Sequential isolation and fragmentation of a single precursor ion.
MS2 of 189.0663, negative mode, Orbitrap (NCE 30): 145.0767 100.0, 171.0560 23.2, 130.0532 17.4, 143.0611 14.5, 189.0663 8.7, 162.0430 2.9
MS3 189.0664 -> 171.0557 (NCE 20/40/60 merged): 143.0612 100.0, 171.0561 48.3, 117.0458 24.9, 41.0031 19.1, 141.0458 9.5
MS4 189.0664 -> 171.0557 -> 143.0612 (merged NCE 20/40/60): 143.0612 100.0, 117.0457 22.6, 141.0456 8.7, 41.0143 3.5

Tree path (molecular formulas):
C10H9N2O2- -(H2O)-> C10H7N2O- -(CO)-> C9H7N2-
- Ion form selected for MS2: [M-H]-
- Assigned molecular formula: C10H10N2O2
- Propose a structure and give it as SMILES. O=C(O)CCc1nc2ccccc2[nH]1
- Identity: Procodazole
